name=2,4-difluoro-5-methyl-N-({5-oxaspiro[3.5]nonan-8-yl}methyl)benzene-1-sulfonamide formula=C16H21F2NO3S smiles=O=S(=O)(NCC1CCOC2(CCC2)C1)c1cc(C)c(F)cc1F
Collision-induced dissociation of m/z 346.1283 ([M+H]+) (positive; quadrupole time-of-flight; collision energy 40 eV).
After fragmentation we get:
190.998:100 <C7H5F2O2S+> / 143.031:43 / 140.108:17 <C8H14NO+> / 127.037:38 <C7H5F2+> / 95.087:26 <C7H11+> / 93.071:26 / 79.055:19 / 77.040:15
CCS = 170.2
